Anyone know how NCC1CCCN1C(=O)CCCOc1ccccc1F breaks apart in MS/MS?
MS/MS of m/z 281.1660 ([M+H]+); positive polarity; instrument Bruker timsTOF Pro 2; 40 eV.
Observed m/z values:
major at m/z 84.0815 [C5H10N+].
moderate at m/z 264.1404 [C15H19FNO2+] 139.0562 [C8H8FO+] 125.0846 [C7H11NO+] 125.0405 [C7H6FO+] 86.0606 [C4H8NO+].
minor at m/z 181.0671 [C10H10FO2+] 163.0565 [C10H8FO+] 113.0404 [C6H6FO+] 101.1082 [C5H13N2+] 97.0888 [C6H11N+] 97.0457 [C6H6F+] 82.0659 [C5H8N+] 69.0343 [C4H5O+].
CCS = 160.9
